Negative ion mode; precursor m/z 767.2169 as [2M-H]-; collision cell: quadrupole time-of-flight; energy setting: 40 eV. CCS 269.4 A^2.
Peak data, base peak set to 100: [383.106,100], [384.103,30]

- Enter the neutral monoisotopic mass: 384.1110
- Determine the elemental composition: C23H16N2O4
